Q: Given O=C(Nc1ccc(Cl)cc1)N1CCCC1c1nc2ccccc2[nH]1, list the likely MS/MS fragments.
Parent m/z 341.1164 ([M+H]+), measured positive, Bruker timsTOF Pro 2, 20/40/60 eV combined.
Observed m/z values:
119.061[100%] "C7H7N2+",188.119[55%] "C11H14N3+",171.092[12%] "C11H11N2+",70.065[9%] "C4H8N+",156.069[7%] "C10H8N2+",214.098[6%] "C12H12N3O+",158.084[5%] "C10H10N2+",341.116[3%] "C18H18ClN4O+",92.050[3%] "C6H6N+",169.077[2%] "C11H9N2+",132.069[2%] "C8H8N2+"
CCS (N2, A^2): 186.5
